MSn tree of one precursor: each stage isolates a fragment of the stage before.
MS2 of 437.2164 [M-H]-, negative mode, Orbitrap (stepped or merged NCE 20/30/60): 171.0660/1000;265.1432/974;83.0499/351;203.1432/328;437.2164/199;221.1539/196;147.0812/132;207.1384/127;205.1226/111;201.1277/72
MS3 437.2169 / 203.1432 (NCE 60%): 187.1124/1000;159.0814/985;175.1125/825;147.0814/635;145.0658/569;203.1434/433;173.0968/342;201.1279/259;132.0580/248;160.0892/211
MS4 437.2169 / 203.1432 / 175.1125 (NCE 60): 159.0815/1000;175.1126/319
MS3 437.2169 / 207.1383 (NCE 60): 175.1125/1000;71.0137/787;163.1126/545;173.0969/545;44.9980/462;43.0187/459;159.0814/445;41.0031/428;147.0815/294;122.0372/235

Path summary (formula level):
C23H33O8-, minus C9H14O7 gives C14H19O-, minus C2H4 gives C12H15O-
C23H33O8-, minus C10H14O6 gives C13H19O2-
- Neutral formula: C23H34O8
- In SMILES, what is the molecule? CC(O)C(O)C=CC=CC(=O)OC1C=C(C(=O)O)C(O)(CO)C2(C)CCCC(C)(C)C12
